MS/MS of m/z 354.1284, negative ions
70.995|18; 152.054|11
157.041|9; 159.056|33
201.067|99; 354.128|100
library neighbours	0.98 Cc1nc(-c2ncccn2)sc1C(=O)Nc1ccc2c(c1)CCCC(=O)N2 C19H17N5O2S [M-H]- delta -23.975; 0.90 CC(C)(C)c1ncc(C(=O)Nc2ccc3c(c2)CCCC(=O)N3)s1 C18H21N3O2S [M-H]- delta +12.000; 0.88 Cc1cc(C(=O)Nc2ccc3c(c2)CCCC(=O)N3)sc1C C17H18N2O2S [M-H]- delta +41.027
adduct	[M-H]-
candidate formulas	C19H21N3O2S (+0.6 ppm), C12H21N9S2 (-1.3 ppm), C11H20ClF2N7O2 (+6.1 ppm); 70 CHNOPSFCl formulas within 10 ppm
formula	C19H21N3O2S
fragments	201.067 C11H9N2O2-, 159.056 C9H7N2O-, 157.041 C9H5N2O-, 152.054 C8H10NS-
name	2-(cyclopropylmethyl)-4-methyl-N-(2-oxo-2,3,4,5-tetrahydro-1H-1-benzazepin-7-yl)-1,3-thiazole-5-carboxamide
smiles	Cc1nc(CC2CC2)sc1C(=O)Nc1ccc2c(c1)CCCC(=O)N2
instrument	Bruker timsTOF Pro 2
collision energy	stepped 20/40/60 eV
ccs	209.5
